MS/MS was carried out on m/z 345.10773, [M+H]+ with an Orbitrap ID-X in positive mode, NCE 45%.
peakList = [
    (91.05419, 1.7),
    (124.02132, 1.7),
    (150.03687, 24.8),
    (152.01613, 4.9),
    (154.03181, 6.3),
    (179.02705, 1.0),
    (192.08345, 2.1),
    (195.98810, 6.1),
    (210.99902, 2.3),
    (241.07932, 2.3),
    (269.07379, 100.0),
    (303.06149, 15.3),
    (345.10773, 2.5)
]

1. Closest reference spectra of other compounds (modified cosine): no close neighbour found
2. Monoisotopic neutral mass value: 344.1017
3. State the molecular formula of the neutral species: C18H20N2OS2
4. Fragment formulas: 303.06149 C15H15N2OS2+, 269.07379 C15H13N2OS+, 195.98810 C8H6NOS2+
5. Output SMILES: CCCSc1nc2sc(C)c(C)c2c(=O)n1-c1cccc(C)c1
